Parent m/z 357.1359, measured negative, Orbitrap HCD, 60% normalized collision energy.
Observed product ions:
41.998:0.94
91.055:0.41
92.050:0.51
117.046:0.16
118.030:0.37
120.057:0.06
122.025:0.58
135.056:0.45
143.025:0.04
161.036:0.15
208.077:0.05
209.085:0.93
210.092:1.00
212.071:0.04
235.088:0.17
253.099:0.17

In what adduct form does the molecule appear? [M-H]-. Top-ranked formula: C21H18N4O2. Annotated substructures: amide, benzene ring, pyridine. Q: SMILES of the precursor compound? Cc1cccc(C(=O)Nc2ccc(C(=O)NN=Cc3cccnc3)cc2)c1.
